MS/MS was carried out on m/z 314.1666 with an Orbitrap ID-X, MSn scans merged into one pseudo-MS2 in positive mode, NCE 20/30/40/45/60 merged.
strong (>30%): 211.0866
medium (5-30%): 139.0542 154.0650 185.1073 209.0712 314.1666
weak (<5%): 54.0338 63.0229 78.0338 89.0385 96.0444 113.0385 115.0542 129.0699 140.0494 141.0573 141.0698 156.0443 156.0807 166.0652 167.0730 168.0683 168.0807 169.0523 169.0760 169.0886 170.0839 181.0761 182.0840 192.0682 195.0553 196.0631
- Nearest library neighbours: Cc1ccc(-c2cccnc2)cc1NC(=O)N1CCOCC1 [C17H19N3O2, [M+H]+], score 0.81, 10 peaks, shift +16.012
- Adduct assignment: [M+H]+
- Formula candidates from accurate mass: C12H28ClN3O2S (+0.8 ppm), C18H20FN3O (+0.9 ppm), C15H21F2N3O2 (-2.7 ppm), C21H19N3 (+4.6 ppm), C8H21F2N9S (-4.9 ppm); 14 CHNOPSFCl formulas within 5 ppm
- What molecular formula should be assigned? C18H20FN3O
- MS2 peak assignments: 211.0866 C13H11N2O+; 209.0712 C13H9N2O+; 185.1073 C12H13N2+; 168.0807 C12H10N+; 168.0683 C11H8N2+; 154.0650 C11H8N+; 139.0542 C11H7+; 54.0338 C3H4N+
- Which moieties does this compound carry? urea, benzene ring, pyridine
- Give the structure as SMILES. Cc1cc(NC(=O)NC2CC(C)(F)C2)ccc1-c1ccncc1
